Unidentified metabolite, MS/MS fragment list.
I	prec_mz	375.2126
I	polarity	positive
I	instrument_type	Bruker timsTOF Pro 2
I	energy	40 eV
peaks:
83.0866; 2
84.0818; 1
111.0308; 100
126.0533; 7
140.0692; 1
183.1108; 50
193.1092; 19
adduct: [M+H]+
formula: C16H25F3N6O
smiles: CC1CN(C(=O)Nc2ncn(C3CCCCC3)n2)CCN1CC(F)(F)F
